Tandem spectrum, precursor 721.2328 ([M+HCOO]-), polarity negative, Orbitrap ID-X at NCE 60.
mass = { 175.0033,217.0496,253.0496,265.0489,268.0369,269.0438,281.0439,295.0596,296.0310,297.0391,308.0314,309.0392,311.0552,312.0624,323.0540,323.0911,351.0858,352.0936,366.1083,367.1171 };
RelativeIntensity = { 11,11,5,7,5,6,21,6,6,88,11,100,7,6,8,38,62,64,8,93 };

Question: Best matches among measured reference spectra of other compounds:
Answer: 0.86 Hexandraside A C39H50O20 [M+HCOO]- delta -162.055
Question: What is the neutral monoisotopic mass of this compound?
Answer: 676.2367
Question: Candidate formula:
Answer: C33H40O15
Question: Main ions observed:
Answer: 367.1171 C21H19O6-, 366.1083 C21H18O6-, 352.0936 C20H16O6-, 351.0858 C20H15O6-
Question: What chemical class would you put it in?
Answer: Phenylpropanoids and polyketides > Flavonoids > Flavonoid glycosides
Question: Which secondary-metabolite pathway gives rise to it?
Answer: Shikimates and Phenylpropanoids > Flavonoids
Question: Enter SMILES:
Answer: COc1ccc(-c2oc3c(CC=C(C)C)c(OC4OC(CO)C(O)C(O)C4O)cc(O)c3c(=O)c2OC2OC(C)C(O)C(O)C2O)cc1
Question: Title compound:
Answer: Icariin
